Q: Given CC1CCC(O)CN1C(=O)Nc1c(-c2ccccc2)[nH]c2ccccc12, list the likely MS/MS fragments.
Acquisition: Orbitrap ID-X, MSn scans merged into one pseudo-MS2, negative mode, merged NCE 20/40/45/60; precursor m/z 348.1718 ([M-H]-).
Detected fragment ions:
mzs <- c(233.0718, 205.0771, 102.0350, 348.1713, 207.0927, 206.0849, 204.0693)
intensities <- c(100, 60, 54, 43, 11, 6, 4)
ion <- c("C15H9N2O-", "C14H9N2-", NA, "C21H22N3O2-", "C14H11N2-", "C14H10N2-", NA)
